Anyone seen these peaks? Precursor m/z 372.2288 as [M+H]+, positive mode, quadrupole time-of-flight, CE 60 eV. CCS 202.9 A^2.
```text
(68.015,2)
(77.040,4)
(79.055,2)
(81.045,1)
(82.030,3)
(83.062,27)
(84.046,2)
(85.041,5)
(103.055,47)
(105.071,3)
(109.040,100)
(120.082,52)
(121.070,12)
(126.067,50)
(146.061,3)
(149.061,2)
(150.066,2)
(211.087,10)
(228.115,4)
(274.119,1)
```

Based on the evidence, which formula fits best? C21H29N3O3
Fragmentation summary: 228.115 C13H14N3O+, 211.087 C13H11N2O+, 126.067 C5H8N3O+, 120.082 C8H10N+, 109.040 C5H5N2O+, 103.055 C8H7+, 83.062 C4H7N2+, 77.040 C6H5+
What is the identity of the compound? tert-butyl 2-{[3-methyl-1-(propan-2-yl)-1H-pyrazol-4-yl]formamido}-2-phenylpropanoate
Elucidated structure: Cc1nn(C(C)C)cc1C(=O)NC(C)(C(=O)OC(C)(C)C)c1ccccc1
